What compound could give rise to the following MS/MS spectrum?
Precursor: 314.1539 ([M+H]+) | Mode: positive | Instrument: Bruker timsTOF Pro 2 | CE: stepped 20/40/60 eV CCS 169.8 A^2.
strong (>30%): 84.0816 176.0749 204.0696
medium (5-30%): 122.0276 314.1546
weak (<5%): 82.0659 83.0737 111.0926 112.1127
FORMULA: C14H23N3O3S
SMILES: CCS(=O)(=O)N1CCCC(C(=O)NCC2(C#N)CCC2)C1
